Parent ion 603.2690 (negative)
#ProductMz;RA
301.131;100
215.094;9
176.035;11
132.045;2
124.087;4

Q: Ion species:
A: [2M-H]-
Q: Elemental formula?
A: C15H18N4O3
Q: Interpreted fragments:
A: 301.131 C15H17N4O3-; 215.094 C11H11N4O-; 176.035 C9H6NO3-
Q: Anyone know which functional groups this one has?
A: carboxylic acid, urea, benzene ring, pyrazole
Q: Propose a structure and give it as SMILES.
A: CC(C)n1cc(NC(=O)NCc2cccc(C(=O)O)c2)cn1
Q: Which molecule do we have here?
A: 3-[({[1-(propan-2-yl)-1H-pyrazol-4-yl]carbamoyl}amino)methyl]benzoic acid
Q: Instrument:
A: Bruker timsTOF Pro 2
Q: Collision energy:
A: 40 eV
Q: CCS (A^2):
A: 247.3
